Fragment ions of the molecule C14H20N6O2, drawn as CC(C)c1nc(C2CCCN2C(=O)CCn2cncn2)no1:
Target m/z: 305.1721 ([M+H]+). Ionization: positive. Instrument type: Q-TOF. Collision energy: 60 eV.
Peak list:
> 30 %: 70.065 [C4H8N+], 70.040 [C2H4N3+]
5–30 %: 95.061 [C5H7N2+], 97.040 [C4H5N2O+], 68.050 [C4H6N+], 78.034 [C5H4N+], 82.053 [C4H6N2+], 96.082 [C6H10N+]
≤ 5 %: 165.103 [C9H13N2O+], 83.062 [C4H7N2+]
